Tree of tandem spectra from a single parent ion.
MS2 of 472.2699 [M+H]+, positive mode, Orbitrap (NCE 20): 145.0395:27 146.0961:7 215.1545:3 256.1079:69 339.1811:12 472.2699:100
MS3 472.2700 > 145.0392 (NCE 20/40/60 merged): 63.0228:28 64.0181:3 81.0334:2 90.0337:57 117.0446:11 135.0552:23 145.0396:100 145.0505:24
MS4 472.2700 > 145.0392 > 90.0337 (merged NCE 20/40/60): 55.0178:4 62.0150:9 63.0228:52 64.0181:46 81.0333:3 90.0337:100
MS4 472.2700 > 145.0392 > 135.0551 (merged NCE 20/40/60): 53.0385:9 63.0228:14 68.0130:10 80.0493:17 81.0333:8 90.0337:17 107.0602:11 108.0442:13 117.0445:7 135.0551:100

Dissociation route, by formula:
C28H34N5O2+ -(C20H29N3O)-> C8H5N2O+ -(C2HNO)-> C6H4N+
Question: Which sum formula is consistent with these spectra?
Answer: C28H33N5O2
Question: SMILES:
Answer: c1ccc2c(c1)N(C1CCN(C(=O)C3CCCN(C(=O)c4ccc5[nH]ncc5c4)C3)CC1)C(C)C2
